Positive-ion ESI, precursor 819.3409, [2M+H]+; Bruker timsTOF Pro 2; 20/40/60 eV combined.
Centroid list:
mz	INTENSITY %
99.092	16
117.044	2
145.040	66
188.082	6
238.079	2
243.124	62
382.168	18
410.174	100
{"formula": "C20H20FN7O2", "rdbe": "14", "smiles": "c1ccc(C(=O)N2CCN(CC(=O)Nc3cccc(F)c3)CC2)cc1-n1cnnn1"}
